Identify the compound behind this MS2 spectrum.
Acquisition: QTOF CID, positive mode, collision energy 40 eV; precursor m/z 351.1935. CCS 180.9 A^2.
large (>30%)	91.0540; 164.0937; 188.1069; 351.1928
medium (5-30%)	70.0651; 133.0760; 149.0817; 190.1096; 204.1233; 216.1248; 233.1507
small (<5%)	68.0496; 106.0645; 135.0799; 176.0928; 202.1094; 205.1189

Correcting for [M+H]+, the parent compound comes out at 351.1935 - 1.0073 = 350.1862 Da.
Formula: C19H22N6O, +2.0 ppm, RDBE 12 (one of 42 candidates at 10 ppm).
Assigned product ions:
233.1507 C11H17N6+, loss of C8H6O
216.1248 C11H14N5+, loss of C8H9NO
204.1233 C10H14N5+, loss of C9H9NO
190.1096 C9H12N5+, loss of C10H11NO
188.1069 C12H14NO+, loss of C7H9N5
164.0937 C7H10N5+, loss of C12H13NO
149.0817 C7H9N4+, loss of C12H14N2O
91.0540 C7H7+, loss of C12H16N6O; benzyl/tropylium
70.0651 C4H8N+, loss of C15H15N5O; pyrrolinium (proline/pyrrolidine immonium)
Parts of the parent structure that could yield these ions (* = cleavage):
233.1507 *N1CCC(Nc2ccc3nnc(CC)n3n2)C1
216.1248 *CCC(C*)Nc1ccc2nnc(CC)n2n1
188.1069 *C1CCN(C(=O)Cc2ccccc2)C1
164.0937 *Nc1ccc2nnc(CC)n2n1
Compound: CCc1nnc2ccc(NC3CCN(C(=O)Cc4ccccc4)C3)nn12; Formula: C19H22N6O
